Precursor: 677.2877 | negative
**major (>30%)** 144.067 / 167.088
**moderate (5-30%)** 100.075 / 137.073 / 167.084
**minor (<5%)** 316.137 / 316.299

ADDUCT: [2M-H]-
FORMULA: C20H21NO4
PRECURSOR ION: C40H41N2O8-
SMILES: O=C(O)CC1CN(C(=O)C(c2ccccc2)c2ccccc2)CCO1
INSTRUMENT: Bruker timsTOF Pro 2
COLLISION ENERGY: 60 eV
CCS: 255.3
